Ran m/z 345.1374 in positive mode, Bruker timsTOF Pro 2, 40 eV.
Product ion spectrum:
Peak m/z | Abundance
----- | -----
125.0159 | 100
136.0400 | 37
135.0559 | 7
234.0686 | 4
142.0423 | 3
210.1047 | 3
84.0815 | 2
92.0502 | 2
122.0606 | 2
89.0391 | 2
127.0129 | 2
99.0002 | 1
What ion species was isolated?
[M+H]+
What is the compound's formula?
C19H21ClN2O2
Please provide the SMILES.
Cc1cc(=O)c(C(=O)N(Cc2ccccc2Cl)C2CCCC2)c[nH]1
Chemical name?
N-[(2-chlorophenyl)methyl]-N-cyclopentyl-6-methyl-4-oxo-1,4-dihydropyridine-3-carboxamide
